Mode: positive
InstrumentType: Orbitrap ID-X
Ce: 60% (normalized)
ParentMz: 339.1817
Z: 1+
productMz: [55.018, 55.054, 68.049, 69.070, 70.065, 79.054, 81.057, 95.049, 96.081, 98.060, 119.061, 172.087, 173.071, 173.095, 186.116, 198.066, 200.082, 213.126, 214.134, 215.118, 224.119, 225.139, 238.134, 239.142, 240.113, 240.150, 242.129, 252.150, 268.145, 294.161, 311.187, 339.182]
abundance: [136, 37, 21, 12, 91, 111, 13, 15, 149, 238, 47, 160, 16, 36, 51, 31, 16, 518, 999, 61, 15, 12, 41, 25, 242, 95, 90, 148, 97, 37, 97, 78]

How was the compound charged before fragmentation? [M+H]+. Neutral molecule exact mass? 338.1743. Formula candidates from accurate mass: C19H22N4O2 (+0.4 ppm), C18H26O6 (+4.4 ppm), C9H23FN10OS (-5.0 ppm); 21 CHNOPSFCl formulas within 5 ppm. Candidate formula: C19H22N4O2. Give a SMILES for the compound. O=C1CCCC(C(=O)Nc2ccc(-c3ncc4n3CCCC4)cc2)N1.
